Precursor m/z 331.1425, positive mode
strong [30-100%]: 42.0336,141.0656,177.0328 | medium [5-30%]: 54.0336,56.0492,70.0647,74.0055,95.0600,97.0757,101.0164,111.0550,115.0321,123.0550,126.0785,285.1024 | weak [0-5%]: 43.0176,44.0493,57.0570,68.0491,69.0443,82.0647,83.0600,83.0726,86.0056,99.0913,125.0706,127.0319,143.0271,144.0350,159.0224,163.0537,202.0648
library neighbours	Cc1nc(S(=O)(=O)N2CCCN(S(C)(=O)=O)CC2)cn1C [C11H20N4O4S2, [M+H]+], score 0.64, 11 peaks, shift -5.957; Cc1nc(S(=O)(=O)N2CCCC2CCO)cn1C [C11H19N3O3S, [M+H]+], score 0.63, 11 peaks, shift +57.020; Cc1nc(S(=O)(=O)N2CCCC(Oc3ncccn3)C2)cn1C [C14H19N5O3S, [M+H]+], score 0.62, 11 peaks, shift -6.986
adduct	[M+H]+
formula	C13H22N4O4S
smiles	CCOC(=O)N1CCCN(S(=O)(=O)c2cn(C)c(C)n2)CC1
instrument	Orbitrap ID-X
collision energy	NCE 60
